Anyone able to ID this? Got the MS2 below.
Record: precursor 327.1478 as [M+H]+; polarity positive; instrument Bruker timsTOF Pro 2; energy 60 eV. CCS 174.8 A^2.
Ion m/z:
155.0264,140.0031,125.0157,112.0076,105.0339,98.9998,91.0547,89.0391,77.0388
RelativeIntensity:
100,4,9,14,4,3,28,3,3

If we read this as [M+H]+, the neutral should be 327.1478 - 1.0073 = 326.1405 Da.
Candidates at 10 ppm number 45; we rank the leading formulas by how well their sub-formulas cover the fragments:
C14H22N4O3S -2.3 ppm, 100%
C16H23ClN2O3 +2.5 ppm, 100%
C20H23O2P -9.3 ppm, 100%
Although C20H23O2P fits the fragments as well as C16H23ClN2O3 does, the formula is C16H23ClN2O3 (+2.5 ppm, RDBE 6).
The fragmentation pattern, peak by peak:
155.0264 C8H8ClO+, loss of C8H16N2O2
140.0031 C7H5ClO+, loss of C9H19N2O2
125.0157 C7H6Cl+, loss of C9H18N2O3; chlorobenzyl
112.0076 C6H5Cl+, loss of C10H19N2O3
105.0339 C7H5O+, loss of C9H19ClN2O2
91.0547 C7H7+, loss of C9H17ClN2O3; benzyl/tropylium
89.0391 C7H5+, loss of C9H19ClN2O3
77.0388 C6H5+, loss of C10H19ClN2O3; phenyl
Output: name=1-[(2-chloro-4-methoxyphenyl)methyl]-2-(methoxymethyl)-N-methylpyrrolidine-2-carboxamide; formula=C16H23ClN2O3; smiles=CNC(=O)C1(COC)CCCN1Cc1ccc(OC)cc1Cl
